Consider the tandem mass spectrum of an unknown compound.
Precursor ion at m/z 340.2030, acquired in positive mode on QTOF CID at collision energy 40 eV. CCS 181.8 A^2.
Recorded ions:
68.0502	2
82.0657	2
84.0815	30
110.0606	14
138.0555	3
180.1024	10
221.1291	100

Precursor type [M+H]+; M(neutral) = 340.2030 - 1.0073 = 339.1957 Da.
Elemental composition C20H25N3O2 (+3.1 ppm, RDBE 10), picked from 27 formulas within 10 ppm.
Peak-by-peak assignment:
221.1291 C12H17N2O2+, loss of C8H9N
180.1024 C10H14NO2+, loss of C10H12N2
110.0606 C6H8NO+, loss of C14H18N2O
84.0815 C5H10N+, loss of C15H16N2O2
The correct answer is 1-{2-[(2,3-dihydro-1H-indol-1-yl)methyl]pyrrolidin-1-yl}-2-(3,5-dimethyl-1,2-oxazol-4-yl)ethan-1-one, C20H25N3O2, SMILES Cc1noc(C)c1CC(=O)N1CCCC1CN1CCc2ccccc21.
